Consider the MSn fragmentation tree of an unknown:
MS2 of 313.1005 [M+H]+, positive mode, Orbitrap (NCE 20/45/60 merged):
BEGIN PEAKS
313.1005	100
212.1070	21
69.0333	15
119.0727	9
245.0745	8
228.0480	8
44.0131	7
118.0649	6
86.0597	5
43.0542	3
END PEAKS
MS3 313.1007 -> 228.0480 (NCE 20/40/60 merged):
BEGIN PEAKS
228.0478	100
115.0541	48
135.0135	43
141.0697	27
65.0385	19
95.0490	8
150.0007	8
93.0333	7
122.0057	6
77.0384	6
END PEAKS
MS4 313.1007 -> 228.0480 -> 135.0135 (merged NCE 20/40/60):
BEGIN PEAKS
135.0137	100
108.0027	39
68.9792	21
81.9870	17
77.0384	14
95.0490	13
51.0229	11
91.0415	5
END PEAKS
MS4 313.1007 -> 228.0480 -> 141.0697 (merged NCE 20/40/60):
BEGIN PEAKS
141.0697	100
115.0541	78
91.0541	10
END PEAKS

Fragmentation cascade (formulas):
C17H17N2O2S+ -(C4H7NO)-> C13H10NOS+ -(C6H5O)-> C7H5NS+
C17H17N2O2S+ -(C4H7NO)-> C13H10NOS+ -(C2HNOS)-> C11H9+
Q: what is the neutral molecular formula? C17H16N2O2S. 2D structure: CC1CC(=O)NC(=S)N1c1ccc(Oc2ccccc2)cc1.
